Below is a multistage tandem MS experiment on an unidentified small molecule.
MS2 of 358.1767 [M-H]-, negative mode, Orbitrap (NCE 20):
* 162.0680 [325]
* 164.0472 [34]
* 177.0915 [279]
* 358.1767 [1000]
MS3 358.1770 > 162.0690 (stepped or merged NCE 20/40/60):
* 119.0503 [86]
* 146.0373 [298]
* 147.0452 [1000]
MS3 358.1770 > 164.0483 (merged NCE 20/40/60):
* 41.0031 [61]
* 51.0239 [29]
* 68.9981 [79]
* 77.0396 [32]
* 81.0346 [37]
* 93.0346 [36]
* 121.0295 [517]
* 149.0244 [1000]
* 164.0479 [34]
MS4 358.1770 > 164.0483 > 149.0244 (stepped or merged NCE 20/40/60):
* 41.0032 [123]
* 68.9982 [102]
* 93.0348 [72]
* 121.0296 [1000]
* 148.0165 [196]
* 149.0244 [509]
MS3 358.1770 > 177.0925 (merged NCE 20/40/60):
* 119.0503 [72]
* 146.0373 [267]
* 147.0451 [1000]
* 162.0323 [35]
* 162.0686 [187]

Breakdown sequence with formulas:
C19H24N3O4- -(C9H14N3O2)-> C10H10O2-
C19H24N3O4- -(C10H16N3O)-> C9H8O3- -(CH3)-> C8H5O3-
C19H24N3O4- -(C8H11N3O2)-> C11H13O2-
Q: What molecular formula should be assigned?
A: C19H25N3O4
Q: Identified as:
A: 2-{2-[(1,3-dimethyl-1H-pyrazol-4-yl)methyl]-6,7-dimethoxy-1,2,3,4-tetrahydroisoquinolin-1-yl}acetic acid
Q: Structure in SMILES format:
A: COc1cc2c(cc1OC)C(CC(=O)O)N(Cc1cn(C)nc1C)CC2
